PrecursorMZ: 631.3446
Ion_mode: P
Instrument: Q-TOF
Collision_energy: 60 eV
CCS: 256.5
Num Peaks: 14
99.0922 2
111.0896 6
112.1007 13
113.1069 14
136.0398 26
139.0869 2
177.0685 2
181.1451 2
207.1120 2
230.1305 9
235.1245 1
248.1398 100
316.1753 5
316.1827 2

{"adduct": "[2M+H]+", "neutral_mass": "315.1695", "formula": "C16H21N5O2", "fragments": "316.1753 C16H22N5O2+; 248.1398 C13H18N3O2+; 136.0398 C7H6NO2+; 113.1069 C6H13N2+; 112.1007 C6H12N2+; 111.0896 C6H11N2+", "smiles": "N1(CC)CCN(C(=O)c2ccc(C)[nH]c2=O)CC1c1ncc[nH]1"}
